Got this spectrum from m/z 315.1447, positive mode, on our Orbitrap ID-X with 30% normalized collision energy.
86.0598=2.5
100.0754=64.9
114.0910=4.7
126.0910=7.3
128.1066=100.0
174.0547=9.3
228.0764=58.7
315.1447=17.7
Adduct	[M+H]+
Candidate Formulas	C12H22F3N2O2P (+1.0 ppm), C16H18N4O3 (-1.5 ppm), C11H27ClN4S2 (+2.7 ppm), C9H23FN6OS2 (+4.9 ppm); 22 CHNOPSFCl formulas within 5 ppm
Formula	C16H18N4O3
Diagnostic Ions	100.0754 = methylene-morpholinium
Class	Coumarins and derivatives
Smiles	O=c1oc2ccccc2c2c1nnn2CCCN1CCOCC1
Name	1-[3-(4-morpholinyl)propyl]chromeno[3,4-d][1,2,3]triazol-4(1H)-one
